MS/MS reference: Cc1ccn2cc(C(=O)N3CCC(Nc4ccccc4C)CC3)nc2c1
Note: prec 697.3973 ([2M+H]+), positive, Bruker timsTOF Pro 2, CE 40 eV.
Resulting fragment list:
# >30%
242.130 [C14H16N3O+]	349.205 [C21H25N4O+]
# 5-30%
266.129
# <5%
159.054 [C9H7N2O+]
